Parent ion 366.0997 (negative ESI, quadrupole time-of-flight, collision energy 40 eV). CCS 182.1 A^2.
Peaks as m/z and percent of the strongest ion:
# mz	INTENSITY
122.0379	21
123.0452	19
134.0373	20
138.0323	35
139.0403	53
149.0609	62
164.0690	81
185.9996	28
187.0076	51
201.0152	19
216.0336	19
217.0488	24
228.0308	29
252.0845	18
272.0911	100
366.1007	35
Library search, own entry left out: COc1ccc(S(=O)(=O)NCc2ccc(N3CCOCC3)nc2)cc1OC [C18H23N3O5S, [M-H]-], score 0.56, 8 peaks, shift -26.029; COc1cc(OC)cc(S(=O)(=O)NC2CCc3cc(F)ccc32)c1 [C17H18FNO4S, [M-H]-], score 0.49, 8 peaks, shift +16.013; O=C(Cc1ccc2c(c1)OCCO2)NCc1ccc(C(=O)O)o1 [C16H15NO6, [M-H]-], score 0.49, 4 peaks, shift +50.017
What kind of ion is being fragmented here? [M-H]-
Candidate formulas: C15H20F3NO4S (+1.3 ppm), C13H23ClN3O5P (+1.6 ppm), C11H19F2N7OS2 (+2.5 ppm), C17H22Cl2F3N (-3.2 ppm), C11H22F4N3O2PS (-10.0 ppm); 106 CHNOPSFCl formulas within 10 ppm
Which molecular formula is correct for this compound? C15H20F3NO4S
Annotated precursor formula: C15H19F3NO4S-
Functional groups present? methoxy; sulfonamide; benzene ring; trifluoromethyl
SMILES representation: COc1ccc(S(=O)(=O)NC2CCCC(C(F)(F)F)C2)cc1OC
Library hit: 3,4-dimethoxy-N-[3-(trifluoromethyl)cyclohexyl]benzene-1-sulfonamide
